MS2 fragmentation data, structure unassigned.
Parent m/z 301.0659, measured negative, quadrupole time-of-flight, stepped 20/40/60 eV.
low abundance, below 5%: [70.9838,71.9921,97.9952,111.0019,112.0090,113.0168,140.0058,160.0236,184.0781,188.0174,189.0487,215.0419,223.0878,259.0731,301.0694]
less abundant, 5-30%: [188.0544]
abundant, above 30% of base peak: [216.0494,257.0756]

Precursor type [M-H]-; M(neutral) = 301.0659 + 1.0073 = 302.0732 Da.
For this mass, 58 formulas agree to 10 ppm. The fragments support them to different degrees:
C12H15FN2O4S -1.6 ppm, 99%
C15H14N2O3S +2.2 ppm, 99%
C9H15N6O2PS +5.6 ppm, 99%
Result: C15H14N2O3S (+2.2 ppm, RDBE 10). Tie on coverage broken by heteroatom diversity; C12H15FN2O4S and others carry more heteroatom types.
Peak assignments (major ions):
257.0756 C14H13N2OS-, loss of carbon dioxide (CO2)
140.0058 C5H4N2OS-, loss of C10H9O2
Identified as 2-{[(1-phenylcyclopropyl)formamido]methyl}-1,3-thiazole-4-carboxylic acid (C15H14N2O3S); SMILES: O=C(O)c1csc(CNC(=O)C2(c3ccccc3)CC2)n1
